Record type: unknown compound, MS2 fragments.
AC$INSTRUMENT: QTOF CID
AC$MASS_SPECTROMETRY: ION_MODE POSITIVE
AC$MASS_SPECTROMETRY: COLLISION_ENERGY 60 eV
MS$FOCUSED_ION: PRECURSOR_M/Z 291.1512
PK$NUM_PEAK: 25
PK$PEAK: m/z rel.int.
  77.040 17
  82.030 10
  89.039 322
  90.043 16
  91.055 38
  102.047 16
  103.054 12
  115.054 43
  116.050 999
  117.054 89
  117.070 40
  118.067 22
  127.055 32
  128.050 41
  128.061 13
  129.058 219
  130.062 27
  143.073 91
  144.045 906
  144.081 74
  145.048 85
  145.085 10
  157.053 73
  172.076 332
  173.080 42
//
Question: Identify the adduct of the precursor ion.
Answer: [M+H]+
Question: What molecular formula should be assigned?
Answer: C16H19FN2O2
Question: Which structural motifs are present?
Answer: amide, alcohol, benzene ring, indole, pyrrolidine
Question: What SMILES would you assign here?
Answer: CCn1cc(C(=O)N2CC(F)CC2CO)c2ccccc21
Question: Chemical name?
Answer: [(2S,4S)-1-(1-ethyl-1H-indole-3-carbonyl)-4-fluoropyrrolidin-2-yl]methanol
